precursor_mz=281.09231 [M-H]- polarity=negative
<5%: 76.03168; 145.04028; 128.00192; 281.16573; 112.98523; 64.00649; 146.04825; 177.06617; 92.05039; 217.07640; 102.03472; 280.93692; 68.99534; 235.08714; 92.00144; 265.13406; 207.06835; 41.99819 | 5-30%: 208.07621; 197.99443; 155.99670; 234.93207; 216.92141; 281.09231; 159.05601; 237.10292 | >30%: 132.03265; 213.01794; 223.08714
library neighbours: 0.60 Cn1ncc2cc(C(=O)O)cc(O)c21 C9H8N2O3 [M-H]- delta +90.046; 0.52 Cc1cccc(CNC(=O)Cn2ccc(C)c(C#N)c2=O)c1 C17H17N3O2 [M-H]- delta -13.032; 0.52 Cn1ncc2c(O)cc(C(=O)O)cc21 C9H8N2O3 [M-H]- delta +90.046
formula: C16H14N2O3
fragments: 237.10292 C15H13N2O-, 223.08714 C14H11N2O-, 208.07621 C14H10NO-, 159.05601 C9H7N2O-, 145.04028 C8H5N2O-, 132.03265 C7H4N2O-, 76.03168 C6H4-
groups: carboxylic acid, benzene ring, pyrazole
smiles: O=C(O)COc1nn(Cc2ccccc2)c2ccccc12
name: bendazac
instrument: Orbitrap ID-X, MSn scans merged into one pseudo-MS2
collision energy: stepped or merged NCE 15/20/40/60
